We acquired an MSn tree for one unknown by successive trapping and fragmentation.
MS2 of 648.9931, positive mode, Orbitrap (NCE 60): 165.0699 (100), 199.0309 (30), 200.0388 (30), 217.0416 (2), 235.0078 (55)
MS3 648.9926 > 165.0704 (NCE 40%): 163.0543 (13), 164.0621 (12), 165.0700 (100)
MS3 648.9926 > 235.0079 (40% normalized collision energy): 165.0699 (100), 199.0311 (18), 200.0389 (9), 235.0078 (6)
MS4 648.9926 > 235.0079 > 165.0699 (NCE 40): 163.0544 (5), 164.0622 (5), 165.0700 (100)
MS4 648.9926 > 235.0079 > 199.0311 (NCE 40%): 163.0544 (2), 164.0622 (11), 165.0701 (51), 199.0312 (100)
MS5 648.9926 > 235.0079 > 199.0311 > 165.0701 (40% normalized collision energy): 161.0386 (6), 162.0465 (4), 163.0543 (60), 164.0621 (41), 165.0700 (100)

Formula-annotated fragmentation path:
C31H23Cl6N2O+ -(C18H14Cl6N2O)-> C13H9+
C31H23Cl6N2O+ -(C18H14Cl4N2O)-> C13H9Cl2+ -(Cl2)-> C13H9+
C31H23Cl6N2O+ -(C18H14Cl4N2O)-> C13H9Cl2+ -(ClH)-> C13H8Cl+
{"adduct": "[M]+", "formula": "C31H23Cl6N2O+", "smiles": "Clc1ccc(C(c2ccc(Cl)cc2)n2cc[n+](CC(OCc3ccc(Cl)cc3Cl)c3ccc(Cl)cc3Cl)c2)cc1", "name": "Calmidazolium"}
